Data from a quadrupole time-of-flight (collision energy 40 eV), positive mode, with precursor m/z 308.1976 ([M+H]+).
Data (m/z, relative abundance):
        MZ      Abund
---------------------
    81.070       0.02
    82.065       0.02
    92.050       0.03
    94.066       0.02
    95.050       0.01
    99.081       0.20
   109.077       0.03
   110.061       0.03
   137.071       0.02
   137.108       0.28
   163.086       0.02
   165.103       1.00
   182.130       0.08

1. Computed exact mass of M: 307.1896
2. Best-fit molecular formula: C16H25N3O3
3. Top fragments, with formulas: 182.130 C9H16N3O+, 165.103 C9H13N2O+, 137.108 C8H13N2+, 110.061 C6H8NO+, 109.077 C6H9N2+, 99.081 C6H11O+
4. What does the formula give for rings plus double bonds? 6
5. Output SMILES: CCc1n[nH]c(=O)c(CNC(=O)C2CCCOC2C)c1CC
